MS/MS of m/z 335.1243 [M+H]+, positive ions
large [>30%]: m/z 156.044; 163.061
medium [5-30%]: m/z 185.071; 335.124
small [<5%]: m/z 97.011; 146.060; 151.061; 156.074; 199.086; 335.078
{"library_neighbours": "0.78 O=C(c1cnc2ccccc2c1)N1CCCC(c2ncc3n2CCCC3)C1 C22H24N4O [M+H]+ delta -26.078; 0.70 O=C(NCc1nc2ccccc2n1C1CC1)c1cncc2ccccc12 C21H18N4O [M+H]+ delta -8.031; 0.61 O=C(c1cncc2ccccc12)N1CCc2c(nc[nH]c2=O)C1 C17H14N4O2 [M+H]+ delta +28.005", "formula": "C17H14N6O2", "groups": "amide; methoxy; benzene ring; pyridine", "smiles": "c12ccc(OC)nn1c(CNC(=O)c1ccc3ncccc3c1)nn2", "instrument": "Orbitrap ID-X", "collision_energy": "NCE 30"}
